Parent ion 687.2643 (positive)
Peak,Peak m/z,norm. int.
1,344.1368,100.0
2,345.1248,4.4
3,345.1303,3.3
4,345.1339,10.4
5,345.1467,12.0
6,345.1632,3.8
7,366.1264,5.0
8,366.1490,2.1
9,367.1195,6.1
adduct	[2M+H]+
formula	C16H17N5O4
instrument	Bruker timsTOF Pro 2
collision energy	20 eV
ccs	258.1
